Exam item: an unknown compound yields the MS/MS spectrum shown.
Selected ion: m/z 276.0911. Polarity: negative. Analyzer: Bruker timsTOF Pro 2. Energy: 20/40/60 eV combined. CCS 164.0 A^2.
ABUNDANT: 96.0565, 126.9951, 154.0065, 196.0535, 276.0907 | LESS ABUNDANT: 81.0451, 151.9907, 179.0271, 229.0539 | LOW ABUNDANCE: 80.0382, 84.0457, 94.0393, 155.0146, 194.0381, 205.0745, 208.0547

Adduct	[M-H]-
Formula	C14H16ClN3O
Smiles	Clc1ccc2c(c1)OCCCC2NCc1ncc[nH]1
